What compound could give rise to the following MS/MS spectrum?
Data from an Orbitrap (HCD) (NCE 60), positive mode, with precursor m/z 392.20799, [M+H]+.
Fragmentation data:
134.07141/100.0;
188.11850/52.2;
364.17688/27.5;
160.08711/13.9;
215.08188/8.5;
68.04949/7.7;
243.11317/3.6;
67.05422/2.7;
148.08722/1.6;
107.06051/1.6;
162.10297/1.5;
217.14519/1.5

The [M+H]+ assignment implies a neutral mass of 392.20799 - 1.0073 = 391.2007 Da.
Even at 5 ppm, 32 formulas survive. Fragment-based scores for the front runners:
C22H25N5O2 -0.3 ppm, 100%
C17H28F3N5S -2.7 ppm, 100%
C19H26FN5O3 -3.2 ppm, 100%
C20H30N3O3P -4.5 ppm, 100%
C21H30ClN3O2 -5.0 ppm, 100%
Rather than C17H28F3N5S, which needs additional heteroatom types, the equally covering C22H25N5O2 is selected (-0.3 ppm, RDBE 13).
How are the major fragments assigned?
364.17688 C20H22N5O2+, loss of ethylene (C2H4)
243.11317 C14H15N2O2+, loss of C8H11N3
215.08188 C12H11N2O2+, loss of C10H15N3
188.11850 C11H14N3+, loss of C11H12N2O2
160.08711 C9H10N3+, loss of C13H16N2O2
134.07141 C7H8N3+, loss of C15H18N2O2
68.04949 C4H6N+, loss of C18H20N4O2
Suggested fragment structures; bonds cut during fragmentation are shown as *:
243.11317 *CCC(CC*)N1CC(=O)N(c2ccccc2)C1=O
Our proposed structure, O=C1CN(C2CCN(c3cc(C4CCC4)ncn3)CC2)C(=O)N1c1ccccc1, matches the formula C22H25N5O2.
